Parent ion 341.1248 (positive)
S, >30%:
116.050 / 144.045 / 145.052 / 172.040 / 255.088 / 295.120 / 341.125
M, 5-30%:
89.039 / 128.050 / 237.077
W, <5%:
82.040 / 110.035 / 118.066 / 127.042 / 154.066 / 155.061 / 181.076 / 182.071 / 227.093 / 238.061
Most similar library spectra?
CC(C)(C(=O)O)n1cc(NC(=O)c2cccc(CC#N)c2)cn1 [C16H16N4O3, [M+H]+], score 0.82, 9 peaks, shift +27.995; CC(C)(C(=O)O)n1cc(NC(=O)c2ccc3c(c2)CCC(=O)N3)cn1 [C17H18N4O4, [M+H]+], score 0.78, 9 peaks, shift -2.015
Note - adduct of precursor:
[M+H]+
Top-ranked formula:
C17H16N4O4
Main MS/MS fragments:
295.120 C16H15N4O2+, 255.088 C13H11N4O2+, 116.050 C8H6N+
Neutral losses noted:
CH2O2 (formic acid (or H2O + CO)) to 295.120
Substructures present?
carboxylic acid; amide; benzene ring; pyridine; pyrazole
Deduced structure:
CC(C)(C(=O)O)n1cc(NC(=O)c2cc(O)nc3ccccc23)cn1
Instrument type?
Bruker timsTOF Pro 2
Energy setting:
20/40/60 eV combined
Collision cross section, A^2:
173.1
